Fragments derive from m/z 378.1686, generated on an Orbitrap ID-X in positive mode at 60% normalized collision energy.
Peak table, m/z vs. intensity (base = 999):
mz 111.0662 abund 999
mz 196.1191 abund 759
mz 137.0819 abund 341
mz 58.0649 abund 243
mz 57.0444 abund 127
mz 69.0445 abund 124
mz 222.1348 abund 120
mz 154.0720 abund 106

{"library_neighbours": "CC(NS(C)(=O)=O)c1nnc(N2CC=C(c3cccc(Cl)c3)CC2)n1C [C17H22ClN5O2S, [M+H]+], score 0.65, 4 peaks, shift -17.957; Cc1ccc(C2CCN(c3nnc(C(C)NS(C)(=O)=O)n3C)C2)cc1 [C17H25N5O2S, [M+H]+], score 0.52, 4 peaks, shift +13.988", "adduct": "[M+H]+", "neutral_mass": "377.1619", "formula": "C18H24ClN5O2", "fragments": "222.1348 C10H16N5O+, 196.1191 C8H14N5O+, 154.0720 C5H8N5O+, 137.0819 C6H9N4+, 111.0662 C4H7N4+, 58.0649 C3H8N+", "smiles": "n1nc(N2CCC(Oc3ccccc3Cl)CC2)n(C)c1C(=O)NC(C)C"}
